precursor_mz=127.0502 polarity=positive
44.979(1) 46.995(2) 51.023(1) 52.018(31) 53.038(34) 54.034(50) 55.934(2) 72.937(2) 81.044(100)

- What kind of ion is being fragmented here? [M+H]+
- Formula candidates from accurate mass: C5H6N2O2 (0.0 ppm)
- From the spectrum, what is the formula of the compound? C5H6N2O2
- MS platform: Orbitrap ID-X
- Which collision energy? 60% (normalized)
